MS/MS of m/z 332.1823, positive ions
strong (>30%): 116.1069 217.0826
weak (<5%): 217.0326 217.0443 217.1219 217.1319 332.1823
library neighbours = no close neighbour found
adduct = [M+H]+
formula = C20H23F2NO
smiles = Fc1ccc(C(C)(OCCN2CCCC2)c2ccc(F)cc2)cc1
instrument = Orbitrap ID-X
collision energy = 15% (normalized)
